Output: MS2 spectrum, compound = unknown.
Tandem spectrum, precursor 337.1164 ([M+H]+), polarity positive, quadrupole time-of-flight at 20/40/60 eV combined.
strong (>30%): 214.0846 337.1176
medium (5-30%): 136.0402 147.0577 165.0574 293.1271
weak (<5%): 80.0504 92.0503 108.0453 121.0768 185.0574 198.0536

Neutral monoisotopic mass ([M+H]+): 337.1164 - 1.0073 = 336.1091 Da
The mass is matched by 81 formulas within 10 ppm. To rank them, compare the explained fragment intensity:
C12H13FN8O3 -1.0 ppm, 100%
C12H21N2O7P +1.4 ppm, 100%
C17H15F3N2O2 +1.7 ppm, 100%
C13H17N6O3P -2.5 ppm, 100%
C14H17ClN6O2 -3.1 ppm, 100%
The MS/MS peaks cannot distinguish C17H15F3N2O2 from C12H13FN8O3. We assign C17H15F3N2O2 (+1.7 ppm error, RDBE 10).
My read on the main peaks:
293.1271 C16H16F3N2+, loss of carbon dioxide (CO2)
214.0846 C11H11F3N+, loss of C6H5NO2
185.0574 C10H8F3+, loss of C7H8N2O2
136.0402 C7H6NO2+, loss of C10H10F3N
So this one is 2-{[7-(trifluoromethyl)-1,2,3,4-tetrahydroisoquinolin-2-yl]methyl}pyridine-3-carboxylic acid, C17H15F3N2O2, with SMILES c1cc2c(cc1C(F)(F)F)CN(Cc1ncccc1C(=O)O)CC2.
